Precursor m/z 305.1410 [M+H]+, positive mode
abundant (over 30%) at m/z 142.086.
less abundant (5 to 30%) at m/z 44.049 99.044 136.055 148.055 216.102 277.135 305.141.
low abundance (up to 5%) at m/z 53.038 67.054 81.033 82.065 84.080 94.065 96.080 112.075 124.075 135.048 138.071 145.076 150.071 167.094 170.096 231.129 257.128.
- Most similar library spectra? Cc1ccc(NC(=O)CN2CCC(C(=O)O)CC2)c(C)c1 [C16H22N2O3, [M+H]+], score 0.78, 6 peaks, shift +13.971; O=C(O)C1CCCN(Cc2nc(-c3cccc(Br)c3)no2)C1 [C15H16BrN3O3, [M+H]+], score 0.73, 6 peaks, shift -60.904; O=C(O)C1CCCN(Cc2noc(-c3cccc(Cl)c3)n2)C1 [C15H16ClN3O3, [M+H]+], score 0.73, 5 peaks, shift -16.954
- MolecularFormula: C15H17FN4O2
- What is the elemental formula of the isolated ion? C15H18FN4O2+
- Assign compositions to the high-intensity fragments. 142.086 C7H12NO2+; 99.044 C5H7O2+; 96.080 C6H10N+; 81.033 C5H5O+; 67.054 C5H7+; 44.049 C2H6N+
- Any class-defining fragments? 84.080 = tetrahydropyridinium (piperidine type)
- Name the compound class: Azoles / Triazoles
- Groups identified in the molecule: carboxylic acid; tertiary amine; benzene ring; piperidine; aryl fluoride
- What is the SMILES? c1ccc(F)c(-n2nncc2CN2CCC(C(=O)O)CC2)c1
- MS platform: Orbitrap ID-X
- Collision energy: stepped or merged NCE 15/20/60
